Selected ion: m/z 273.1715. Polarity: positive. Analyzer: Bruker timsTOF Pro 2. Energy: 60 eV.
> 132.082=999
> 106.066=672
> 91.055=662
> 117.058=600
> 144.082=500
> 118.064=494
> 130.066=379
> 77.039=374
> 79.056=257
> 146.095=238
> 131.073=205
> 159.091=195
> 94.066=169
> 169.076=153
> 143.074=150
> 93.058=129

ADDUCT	[M+H]+
NEUTRAL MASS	272.1637
FORMULA	C15H20N4O
FRAGMENTS	144.082 C10H10N+; 132.082 C9H10N+; 130.066 C9H8N+; 118.064 C8H8N+; 117.058 C8H7N+; 106.066 C7H8N+; 91.055 C7H7+; 77.039 C6H5+
SMILES	N#CC1CCCC(Nc2ccc(CNC(N)=O)cc2)C1
NAME	({4-[(3-cyanocyclohexyl)amino]phenyl}methyl)urea
